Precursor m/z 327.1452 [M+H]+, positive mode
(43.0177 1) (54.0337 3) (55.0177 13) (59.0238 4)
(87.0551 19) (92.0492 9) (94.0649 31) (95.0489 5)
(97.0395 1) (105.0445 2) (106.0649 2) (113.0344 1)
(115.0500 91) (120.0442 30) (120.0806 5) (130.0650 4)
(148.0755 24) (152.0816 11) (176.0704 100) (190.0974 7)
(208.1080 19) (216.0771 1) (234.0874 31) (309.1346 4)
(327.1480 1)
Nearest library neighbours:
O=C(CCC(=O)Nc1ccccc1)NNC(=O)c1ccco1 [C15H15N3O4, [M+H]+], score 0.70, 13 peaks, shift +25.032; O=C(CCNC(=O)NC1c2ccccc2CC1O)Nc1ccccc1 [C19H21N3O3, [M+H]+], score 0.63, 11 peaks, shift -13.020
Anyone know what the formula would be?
C17H18N4O3
Annotated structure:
O=C(CCC(=O)Nc1ccccc1)NNC(=O)Nc1ccccc1
Identify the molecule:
2-(4-anilino-4-oxobutanoyl)-N-phenylhydrazinecarboxamide
Instrument:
Orbitrap ID-X
Energy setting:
NCE 15/20/60 merged
